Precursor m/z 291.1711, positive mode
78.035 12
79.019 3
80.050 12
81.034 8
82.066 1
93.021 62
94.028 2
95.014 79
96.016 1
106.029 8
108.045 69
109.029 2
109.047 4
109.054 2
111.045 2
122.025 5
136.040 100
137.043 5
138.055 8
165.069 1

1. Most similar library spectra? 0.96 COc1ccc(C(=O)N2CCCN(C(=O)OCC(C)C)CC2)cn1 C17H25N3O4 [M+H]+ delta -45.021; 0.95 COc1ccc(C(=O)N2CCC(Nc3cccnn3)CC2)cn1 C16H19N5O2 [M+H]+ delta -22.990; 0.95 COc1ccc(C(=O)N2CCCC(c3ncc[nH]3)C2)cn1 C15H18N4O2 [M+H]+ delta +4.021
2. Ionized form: [M+H]+
3. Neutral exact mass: 290.1630
4. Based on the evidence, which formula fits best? C16H22N2O3
5. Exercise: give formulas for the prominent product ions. 136.040 C7H6NO2+; 108.045 C6H6NO+; 93.021 C5H3NO+
6. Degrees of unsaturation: 7
7. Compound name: 5-[4-(cyclopropylmethoxy)piperidine-1-carbonyl]-2-methoxypyridine
8. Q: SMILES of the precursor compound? COc1ccc(C(=O)N2CCC(OCC3CC3)CC2)cn1
9. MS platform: Bruker timsTOF Pro 2
10. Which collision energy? 60 eV
11. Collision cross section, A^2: 174.0
